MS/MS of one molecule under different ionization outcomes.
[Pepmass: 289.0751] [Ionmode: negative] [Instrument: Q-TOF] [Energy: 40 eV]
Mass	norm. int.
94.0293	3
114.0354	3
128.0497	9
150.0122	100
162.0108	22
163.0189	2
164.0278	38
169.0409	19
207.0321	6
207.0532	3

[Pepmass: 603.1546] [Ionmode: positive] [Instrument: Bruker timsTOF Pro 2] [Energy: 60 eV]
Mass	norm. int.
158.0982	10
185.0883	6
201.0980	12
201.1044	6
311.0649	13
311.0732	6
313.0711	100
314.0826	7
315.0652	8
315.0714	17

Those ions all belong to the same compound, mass 290.0824 from 289.0751 as [M-H]-, 290.0827 from 603.1546 as [2M+Na]+.
1. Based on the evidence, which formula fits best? C15H15ClN2O2
2. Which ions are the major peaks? from the [M-H]- precursor, 169.0409 C10H5N2O-; 164.0278 C9H7ClN-; 162.0108 C9H5ClN-; 150.0122 C8H5ClN-; 128.0497 C9H6N-
3. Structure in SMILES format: C#CC(COC)NC(=O)Cc1c[nH]c2cccc(Cl)c12
